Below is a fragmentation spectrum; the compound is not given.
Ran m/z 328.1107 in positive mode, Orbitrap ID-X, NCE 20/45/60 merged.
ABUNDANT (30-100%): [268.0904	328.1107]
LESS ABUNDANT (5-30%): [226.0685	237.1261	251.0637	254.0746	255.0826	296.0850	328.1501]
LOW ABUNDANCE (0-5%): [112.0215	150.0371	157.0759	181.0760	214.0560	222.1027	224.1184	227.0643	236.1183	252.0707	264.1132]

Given [M+H]+, one obtains M = 328.1107 - 1.0073 = 327.1034 Da.
29 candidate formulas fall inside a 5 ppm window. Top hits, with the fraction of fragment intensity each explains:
C9H21N5O4S2 -0.2 ppm, 72%
C9H18F5N3O2S -1.7 ppm, 74%
C17H17N3O2S -2.2 ppm, 96%
C10H14FN9OS +2.5 ppm, 94%
C8H19FN7O2PS -2.6 ppm, 98%
Tied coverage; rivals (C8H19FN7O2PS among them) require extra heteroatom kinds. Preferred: C17H17N3O2S, -2.2 ppm, RDBE 11.
Major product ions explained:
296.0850 C16H14N3OS+, loss of methanol (CH4O)
268.0904 C15H14N3S+, loss of C2H4O2
254.0746 C14H12N3S+, loss of C3H6O2 (methyl acetate or propionic acid)
251.0637 C15H11N2S+, loss of C2H7NO2
222.1027 C14H12N3+, loss of C3H6O2S
Identified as COC(=O)CSc1cc(C)nc2c(-c3ccccc3)c(C)nn12 (molecular formula C17H17N3O2S).
